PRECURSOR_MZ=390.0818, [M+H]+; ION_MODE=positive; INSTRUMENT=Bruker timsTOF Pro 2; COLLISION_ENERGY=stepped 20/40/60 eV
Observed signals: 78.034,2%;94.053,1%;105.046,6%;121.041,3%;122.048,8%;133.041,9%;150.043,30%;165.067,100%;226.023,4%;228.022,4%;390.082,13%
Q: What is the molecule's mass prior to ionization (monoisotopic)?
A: 389.0739
Q: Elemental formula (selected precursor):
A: C18H21BrN3O2+
Q: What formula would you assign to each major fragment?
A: 165.067 C8H9N2O2+, 150.043 C7H6N2O2+, 133.041 C7H5N2O+, 122.048 C6H6N2O+, 105.046 C6H5N2+
Q: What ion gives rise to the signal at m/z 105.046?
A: C6H5N2+
Q: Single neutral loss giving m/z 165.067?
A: C10H12BrN
Q: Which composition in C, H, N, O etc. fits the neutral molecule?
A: C18H20BrN3O2
Q: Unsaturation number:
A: 10
Q: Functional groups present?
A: methoxy; urea; benzene ring; pyridine; aryl bromide
Q: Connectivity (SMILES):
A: COc1ccc(NC(=O)N2CC(Cc3ccccc3Br)C2)c(C)n1
